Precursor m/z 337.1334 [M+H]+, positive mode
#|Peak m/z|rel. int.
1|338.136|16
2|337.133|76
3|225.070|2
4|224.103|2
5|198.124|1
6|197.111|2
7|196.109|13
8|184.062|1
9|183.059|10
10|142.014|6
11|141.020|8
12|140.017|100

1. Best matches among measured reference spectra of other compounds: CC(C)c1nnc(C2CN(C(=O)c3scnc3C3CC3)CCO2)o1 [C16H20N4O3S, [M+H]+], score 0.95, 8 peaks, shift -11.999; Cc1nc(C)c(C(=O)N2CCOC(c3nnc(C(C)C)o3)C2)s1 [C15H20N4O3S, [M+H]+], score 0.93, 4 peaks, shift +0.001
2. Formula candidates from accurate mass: C15H20N4O3S (+1.5 ppm), C11H20N4O8 (-5.9 ppm), C17H21ClN2O3 (+6.1 ppm); 66 CHNOPSFCl formulas within 10 ppm
3. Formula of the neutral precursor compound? C15H20N4O3S
4. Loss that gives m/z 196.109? C6H7NOS
5. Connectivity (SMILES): CCc1ncsc1C(=O)N1CCOC(c2nnc(C(C)C)o2)C1
6. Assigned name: 4-(4-ethyl-1,3-thiazole-5-carbonyl)-2-[5-(propan-2-yl)-1,3,4-oxadiazol-2-yl]morpholine
7. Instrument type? Bruker timsTOF Pro 2
8. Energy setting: 20 eV
9. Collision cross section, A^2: 178.4
